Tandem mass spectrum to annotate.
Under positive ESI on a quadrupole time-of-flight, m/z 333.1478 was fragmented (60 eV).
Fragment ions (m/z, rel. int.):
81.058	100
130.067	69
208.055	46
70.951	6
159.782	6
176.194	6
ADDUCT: [M+H]+
FORMULA: C17H21ClN4O
SMILES: Cn1ccnc1CN1CCC(C(=O)Nc2ccccc2Cl)CC1
